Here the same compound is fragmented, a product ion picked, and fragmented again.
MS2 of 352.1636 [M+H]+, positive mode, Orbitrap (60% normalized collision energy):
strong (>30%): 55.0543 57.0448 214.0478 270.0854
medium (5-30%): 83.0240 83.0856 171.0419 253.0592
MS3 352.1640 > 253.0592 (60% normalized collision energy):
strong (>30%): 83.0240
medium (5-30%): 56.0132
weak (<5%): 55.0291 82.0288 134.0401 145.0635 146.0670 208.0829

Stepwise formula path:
C18H21F3N3O+ -(C6H13N)-> C12H8F3N2O+
Formula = C18H20F3N3O
Smiles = COc1cc(-c2ccc(C(F)(F)F)cc2)nc(NC2CCCCC2)n1
